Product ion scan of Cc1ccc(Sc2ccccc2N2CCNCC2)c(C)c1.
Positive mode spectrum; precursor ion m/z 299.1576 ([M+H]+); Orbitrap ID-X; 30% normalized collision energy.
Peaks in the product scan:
strong (>30%): 150.0371 [C8H8NS+] 299.1576 [C18H23N2S+]
medium (5-30%): 44.0495 [C2H6N+] 120.0807 [C8H10N+] 148.0213 [C8H6NS+] 162.1150 [C10H14N2+] 176.0526 [C10H10NS+] 256.1152 [C16H18NS+]
weak (<5%): 109.0107 [C6H5S+] 147.0918 [C9H11N2+] 161.1073 [C10H13N2+] 193.0790 [C10H13N2S+]
